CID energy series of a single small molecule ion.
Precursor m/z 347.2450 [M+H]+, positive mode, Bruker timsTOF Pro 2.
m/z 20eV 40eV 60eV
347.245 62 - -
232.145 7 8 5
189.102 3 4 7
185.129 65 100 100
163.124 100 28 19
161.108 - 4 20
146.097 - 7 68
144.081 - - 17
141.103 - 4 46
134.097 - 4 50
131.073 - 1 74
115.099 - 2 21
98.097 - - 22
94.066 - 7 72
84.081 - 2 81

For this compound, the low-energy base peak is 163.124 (C10H15N2+) and the high-energy base peak is 185.129 (C9H17N2O2+).
Fragments: 185.129 C9H17N2O2+; 163.124 C10H15N2+; 161.108 C10H13N2+; 146.097 C10H12N+; 144.081 C10H10N+; 141.103 C7H13N2O+; 134.097 C9H12N+; 131.073 C9H9N+
Formula: C19H30N4O2
Smiles: C1COC(C)(C)CN1CCNC(=O)N1CCCC1c1cccc(C)n1
